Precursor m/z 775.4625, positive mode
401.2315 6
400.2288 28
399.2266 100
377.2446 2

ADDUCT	[2M+Na]+
NEUTRAL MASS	376.2362
FORMULA	C21H32N2O4
PRECURSOR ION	C42H64N4NaO8+
INSTRUMENT	Bruker timsTOF Pro 2
COLLISION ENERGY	40 eV
CCS	283.9
